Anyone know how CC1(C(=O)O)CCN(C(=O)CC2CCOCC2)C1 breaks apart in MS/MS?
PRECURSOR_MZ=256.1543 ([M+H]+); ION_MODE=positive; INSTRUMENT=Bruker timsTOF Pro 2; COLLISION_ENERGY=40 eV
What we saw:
238.1435[0.03] 138.0550[0.02] 130.0866[0.25] 128.0710[0.21] 112.0761[0.33] 110.0600[0.04] 85.0649[0.05] 84.0808[1.00] 83.0494[0.38] 82.0656[0.06] 81.0700[0.09] 79.0543[0.07] 67.0544[0.04]
CCS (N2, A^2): 156.4
